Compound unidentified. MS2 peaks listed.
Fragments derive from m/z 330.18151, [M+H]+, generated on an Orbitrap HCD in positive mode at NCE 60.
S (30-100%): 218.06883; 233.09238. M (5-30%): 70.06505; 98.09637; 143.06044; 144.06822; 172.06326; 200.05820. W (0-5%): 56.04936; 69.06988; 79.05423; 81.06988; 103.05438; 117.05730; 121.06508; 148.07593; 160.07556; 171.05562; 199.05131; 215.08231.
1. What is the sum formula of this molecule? C18H23N3O3
2. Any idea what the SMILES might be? COc1ccc(C)cc1-n1cnc(C(=O)N2CCCC2(C)CO)c1
